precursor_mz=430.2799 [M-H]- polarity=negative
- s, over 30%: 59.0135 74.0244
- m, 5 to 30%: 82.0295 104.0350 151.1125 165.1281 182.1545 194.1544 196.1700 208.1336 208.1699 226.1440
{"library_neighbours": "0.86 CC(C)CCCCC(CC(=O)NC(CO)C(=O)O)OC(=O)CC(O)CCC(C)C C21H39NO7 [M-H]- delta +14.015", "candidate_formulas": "C22H41NO7 (-2.6 ppm), C18H37F4N5O2 (-2.7 ppm), C23H45NO2S2 (-4.6 ppm); 17 CHNOPSFCl formulas within 5 ppm", "formula": "C22H41NO7", "fragments": "208.1699 C13H22NO-; 194.1544 C12H20NO-; 104.0350 C3H6NO3-; 74.0244 C2H4NO2-; 59.0135 C2H3O2-", "diagnostic_ions": "74.0244 = glycinate, 59.0135 = acetate or sugar cross-ring ion", "class": "Carboxylic acids and derivatives / Amino acids, peptides, and analogues", "smiles": "CCC(C)CCC(O)CC(=O)OC(CCCCC(C)C)CC(=O)NC(CO)C(=O)O", "instrument": "Orbitrap ID-X", "collision_energy": "NCE 60%"}
